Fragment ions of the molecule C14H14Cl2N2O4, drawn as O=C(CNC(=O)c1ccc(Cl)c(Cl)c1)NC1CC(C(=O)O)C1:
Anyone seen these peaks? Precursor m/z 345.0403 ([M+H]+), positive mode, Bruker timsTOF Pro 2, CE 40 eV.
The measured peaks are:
> 98.061 14
> 116.071 3
> 144.961 9
> 172.956 100
